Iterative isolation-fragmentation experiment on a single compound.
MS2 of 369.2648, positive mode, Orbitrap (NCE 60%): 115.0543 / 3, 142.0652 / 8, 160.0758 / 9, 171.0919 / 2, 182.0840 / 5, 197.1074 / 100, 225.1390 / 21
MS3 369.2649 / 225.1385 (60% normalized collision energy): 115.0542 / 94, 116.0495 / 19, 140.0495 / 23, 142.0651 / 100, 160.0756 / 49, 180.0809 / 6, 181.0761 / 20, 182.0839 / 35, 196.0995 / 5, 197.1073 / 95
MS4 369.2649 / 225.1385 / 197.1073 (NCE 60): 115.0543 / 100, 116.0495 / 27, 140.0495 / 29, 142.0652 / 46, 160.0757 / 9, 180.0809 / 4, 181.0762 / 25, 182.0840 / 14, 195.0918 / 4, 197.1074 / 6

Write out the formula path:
C22H33N4O+, minus C7H16N2O gives C15H17N2+, minus C2H4 gives C13H13N2+
ADDUCT: [M+H]+
FORMULA: C22H32N4O
SMILES: OC(CNCc1cc2ccccc2nc1N1CCCCC1)CN1CCCC1
